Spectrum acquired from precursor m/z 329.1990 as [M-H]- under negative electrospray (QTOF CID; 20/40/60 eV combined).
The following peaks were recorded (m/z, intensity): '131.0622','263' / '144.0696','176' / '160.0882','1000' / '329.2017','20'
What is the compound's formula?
C18H26N4O2
Structure, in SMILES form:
Cc1cccc2[nH]c(CNC(=O)NCCCC3CCCCO3)nc12
